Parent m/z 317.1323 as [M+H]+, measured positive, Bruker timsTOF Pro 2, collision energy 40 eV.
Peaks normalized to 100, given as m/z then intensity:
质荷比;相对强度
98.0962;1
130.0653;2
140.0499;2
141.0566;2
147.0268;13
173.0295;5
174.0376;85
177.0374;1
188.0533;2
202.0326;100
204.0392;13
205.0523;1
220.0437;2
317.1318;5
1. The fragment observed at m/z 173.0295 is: C10H7NS+
2. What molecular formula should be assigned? C17H20N2O2S
3. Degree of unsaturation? 9
4. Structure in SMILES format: Cc1nc(-c2cccs2)ccc1C(=O)N(C)CC(O)C1CC1
5. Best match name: N-(2-cyclopropyl-2-hydroxyethyl)-N,2-dimethyl-6-(thiophen-2-yl)pyridine-3-carboxamide
